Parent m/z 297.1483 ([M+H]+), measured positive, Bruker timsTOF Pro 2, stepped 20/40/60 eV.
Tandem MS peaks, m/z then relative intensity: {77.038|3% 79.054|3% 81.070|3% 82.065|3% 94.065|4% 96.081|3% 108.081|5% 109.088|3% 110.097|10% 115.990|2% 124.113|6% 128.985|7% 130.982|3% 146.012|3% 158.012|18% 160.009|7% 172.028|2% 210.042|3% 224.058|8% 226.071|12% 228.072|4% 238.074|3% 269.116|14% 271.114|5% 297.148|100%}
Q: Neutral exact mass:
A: 296.1404
Q: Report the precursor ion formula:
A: C14H22ClN4O+
Q: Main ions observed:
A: 269.116 C12H18ClN4O+; 224.058 C10H11ClN3O+; 158.012 C5H5ClN3O+; 128.985 C4H2ClN2O+; 124.113 C8H14N+; 110.097 C7H12N+; 108.081 C7H10N+; 94.065 C6H8N+
Q: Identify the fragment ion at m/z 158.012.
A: C5H5ClN3O+
Q: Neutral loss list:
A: C2H4 (ethylene) to 269.116
Q: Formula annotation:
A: C14H21ClN4O
Q: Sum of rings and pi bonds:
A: 6
Q: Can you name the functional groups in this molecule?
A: tertiary amine, aniline nitrogen, piperidine, pyrrolidine, pyrimidine, aryl chloride
Q: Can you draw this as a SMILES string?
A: CCOc1nc(N2CC3CCN(C)CC3C2)ncc1Cl
